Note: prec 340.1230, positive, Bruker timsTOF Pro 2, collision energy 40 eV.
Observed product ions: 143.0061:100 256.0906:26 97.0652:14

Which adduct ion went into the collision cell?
[M+H]+
Anyone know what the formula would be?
C16H19ClFN3O2
Structure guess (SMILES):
Cc1noc(C(NCc2c(F)cccc2Cl)C2CCOCC2)n1
